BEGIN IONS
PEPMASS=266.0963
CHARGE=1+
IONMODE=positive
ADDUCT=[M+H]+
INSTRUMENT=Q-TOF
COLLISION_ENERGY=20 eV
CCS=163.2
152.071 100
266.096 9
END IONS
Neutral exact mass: 265.0885. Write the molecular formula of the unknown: C12H15N3O2S. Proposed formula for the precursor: C12H16N3O2S+. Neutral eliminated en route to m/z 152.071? C4H6N2S. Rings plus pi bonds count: 7. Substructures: amide, thiazole. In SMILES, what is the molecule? Cc1noc(C(C)C)c1C(=O)NCc1nccs1. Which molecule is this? 3-methyl-5-(propan-2-yl)-N-[(1,3-thiazol-2-yl)methyl]-1,2-oxazole-4-carboxamide.
